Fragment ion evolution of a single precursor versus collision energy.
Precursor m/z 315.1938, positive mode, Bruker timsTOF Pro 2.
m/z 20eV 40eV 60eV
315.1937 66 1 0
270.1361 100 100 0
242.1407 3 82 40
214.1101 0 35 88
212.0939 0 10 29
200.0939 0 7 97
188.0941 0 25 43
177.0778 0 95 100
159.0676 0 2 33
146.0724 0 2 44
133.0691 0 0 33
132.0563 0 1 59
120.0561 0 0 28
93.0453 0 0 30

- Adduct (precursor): [M+H]+
- Peak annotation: 270.1361 C14H16N5O+, 242.1407 C13H16N5+, 214.1101 C11H12N5+, 212.0939 C11H10N5+, 200.0939 C10H10N5+, 188.0941 C9H10N5+, 159.0676 C8H7N4+, 146.0724 C8H8N3+
- Write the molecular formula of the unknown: C16H22N6O
- Best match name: N-ethyl-1-[6-(3-methyl-1H-pyrazol-1-yl)pyridazin-3-yl]piperidine-3-carboxamide
- 2D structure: C1CCN(c2ccc(-n3ccc(C)n3)nn2)CC1C(=O)NCC
